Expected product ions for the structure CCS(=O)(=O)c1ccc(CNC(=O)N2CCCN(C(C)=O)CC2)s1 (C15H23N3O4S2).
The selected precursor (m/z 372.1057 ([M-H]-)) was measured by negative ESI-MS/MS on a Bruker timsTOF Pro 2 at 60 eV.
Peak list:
strong (>30%): 174.9889 93.0010 80.9812
medium (5-30%): 97.9830 93.0061 70.0667 63.9613
weak (<5%): 69.9884
